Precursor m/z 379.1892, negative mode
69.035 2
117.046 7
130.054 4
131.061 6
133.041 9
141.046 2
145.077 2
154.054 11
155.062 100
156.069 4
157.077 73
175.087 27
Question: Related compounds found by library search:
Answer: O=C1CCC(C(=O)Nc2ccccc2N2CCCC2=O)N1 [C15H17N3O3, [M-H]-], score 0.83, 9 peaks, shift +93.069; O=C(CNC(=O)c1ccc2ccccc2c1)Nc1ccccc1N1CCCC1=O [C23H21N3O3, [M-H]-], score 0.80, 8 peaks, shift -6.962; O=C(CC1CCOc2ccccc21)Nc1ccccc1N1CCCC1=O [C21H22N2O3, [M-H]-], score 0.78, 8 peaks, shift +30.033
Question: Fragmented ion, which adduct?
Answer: [M-H]-
Question: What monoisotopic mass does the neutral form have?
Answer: 380.1961
Question: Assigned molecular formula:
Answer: C20H24N6O2
Question: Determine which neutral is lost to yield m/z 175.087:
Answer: C10H12N4O
Question: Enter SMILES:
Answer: O=C(Nc1ccccc1N1CCCC1=O)NC1CCCN(c2ncccn2)C1
Question: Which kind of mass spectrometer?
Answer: Orbitrap ID-X, MSn scans merged into one pseudo-MS2
Question: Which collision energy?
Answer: merged NCE 20/30/40/60
